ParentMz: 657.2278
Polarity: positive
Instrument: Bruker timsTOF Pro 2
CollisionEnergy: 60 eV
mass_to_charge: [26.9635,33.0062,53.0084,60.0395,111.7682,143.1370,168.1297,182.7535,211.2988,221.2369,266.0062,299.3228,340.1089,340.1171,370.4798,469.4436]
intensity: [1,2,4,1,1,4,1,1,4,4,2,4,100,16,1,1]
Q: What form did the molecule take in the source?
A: [2M+Na]+
Q: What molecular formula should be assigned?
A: C16H19N3O2S
Q: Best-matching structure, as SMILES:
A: CC1CCN(c2nc3ccccc3nc2SCC(=O)O)CC1
